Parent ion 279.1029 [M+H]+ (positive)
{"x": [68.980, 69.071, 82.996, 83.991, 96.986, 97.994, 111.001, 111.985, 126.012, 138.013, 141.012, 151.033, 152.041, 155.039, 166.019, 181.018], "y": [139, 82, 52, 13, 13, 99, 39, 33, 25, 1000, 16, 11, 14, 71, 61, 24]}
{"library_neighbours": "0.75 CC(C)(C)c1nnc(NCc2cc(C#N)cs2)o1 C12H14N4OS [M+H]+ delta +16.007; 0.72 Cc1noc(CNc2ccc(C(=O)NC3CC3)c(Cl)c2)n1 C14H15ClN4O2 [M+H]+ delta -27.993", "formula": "C11H14N6OS", "fragments": "166.019 C5H4N5S+, 69.071 C5H9+, 68.980 C3HS+", "smiles": "CC(C(=O)NCc1nc(-c2nn[nH]n2)cs1)C1CC1", "instrument": "Bruker timsTOF Pro 2", "collision_energy": "40 eV", "ccs": "165.0"}
